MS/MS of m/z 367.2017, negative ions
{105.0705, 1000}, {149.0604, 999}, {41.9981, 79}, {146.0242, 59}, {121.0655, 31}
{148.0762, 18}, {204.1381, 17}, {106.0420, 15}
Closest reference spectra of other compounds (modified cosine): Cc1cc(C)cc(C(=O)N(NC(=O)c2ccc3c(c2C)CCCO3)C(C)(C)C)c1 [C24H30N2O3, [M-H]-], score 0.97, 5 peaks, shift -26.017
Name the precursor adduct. [M-H]-
Formula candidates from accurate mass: C17H37ClN2S2 (+0.8 ppm), C15H33FN4OS2 (+2.7 ppm), C22H28N2O3 (-2.8 ppm), C20H27F3N2O (+3.9 ppm); 22 CHNOPSFCl formulas within 5 ppm
Suggest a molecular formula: C22H28N2O3
Which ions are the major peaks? 149.0604 C9H9O2-; 146.0242 C8H4NO2-; 121.0655 C8H9O-; 105.0705 C8H9-; 41.9981 CNO-
Which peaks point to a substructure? 41.9981 = cyanate
Classification: Benzene and substituted derivatives / Benzoic acids and derivatives
Deduced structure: c1c(C)cc(C(=O)N(NC(=O)c2cccc(OC)c2C)C(C)(C)C)cc1C
Compound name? Methoxyfenozide
Instrument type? Orbitrap ID-X
CE: 60% (normalized)
